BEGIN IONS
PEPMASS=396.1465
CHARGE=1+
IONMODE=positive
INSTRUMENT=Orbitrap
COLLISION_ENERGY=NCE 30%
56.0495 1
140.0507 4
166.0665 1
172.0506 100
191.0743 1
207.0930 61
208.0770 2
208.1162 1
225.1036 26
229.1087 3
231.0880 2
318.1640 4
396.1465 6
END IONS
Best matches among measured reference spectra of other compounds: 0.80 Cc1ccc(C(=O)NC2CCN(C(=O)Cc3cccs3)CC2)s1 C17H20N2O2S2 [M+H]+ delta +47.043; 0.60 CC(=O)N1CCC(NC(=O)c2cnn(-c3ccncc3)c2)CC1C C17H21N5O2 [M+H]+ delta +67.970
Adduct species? [M+H]+
Candidate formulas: C20H18FN5O3 (-0.4 ppm), C15H18F5N5O2 (+2.9 ppm), C13H23F2N7OS2 (+4.7 ppm); 63 CHNOPSFCl formulas within 5 ppm
Molecular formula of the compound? C20H18FN5O3
State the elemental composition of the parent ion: C20H19FN5O3+
Write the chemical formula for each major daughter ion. 225.1036 C11H14FN2O2+, 207.0930 C11H12FN2O+, 172.0506 C9H6N3O+
Determine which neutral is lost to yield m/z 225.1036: C9H5N3O
SMILES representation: COc1ccc(C2=NOC(CNC(=O)c3cn[nH]c3-c3ccncc3)C2)cc1F
